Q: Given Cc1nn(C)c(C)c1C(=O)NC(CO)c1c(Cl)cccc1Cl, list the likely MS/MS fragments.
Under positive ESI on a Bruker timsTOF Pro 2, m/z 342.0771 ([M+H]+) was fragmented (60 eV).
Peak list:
125.0160;100
110.0842;97
111.0923;80
136.0080;74
137.0715;64
109.0766;31
170.9772;31
135.0001;30
173.9886;20
89.0390;12
99.0237;12
95.0605;12
94.0658;12
158.9772;12
99.0008;11
163.0063;8
Ion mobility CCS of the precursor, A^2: 179.4
